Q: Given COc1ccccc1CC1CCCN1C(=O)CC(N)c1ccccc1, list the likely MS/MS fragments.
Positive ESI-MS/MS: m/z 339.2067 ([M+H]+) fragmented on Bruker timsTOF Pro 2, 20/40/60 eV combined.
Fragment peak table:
91.0547 235 C7H7+
93.0702 32 C7H9+
106.0658 55 C7H8N+
121.0653 292 C8H9O+
147.0805 35 C10H11O+
175.1096 47
190.1234 132 C12H16NO+
192.1391 82 C12H18NO+
218.1184 999 C13H16NO2+
234.1496 165 C14H20NO2+
322.1807 60 C21H24NO2+
339.2077 60 C21H27N2O2+
Collision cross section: 178.6
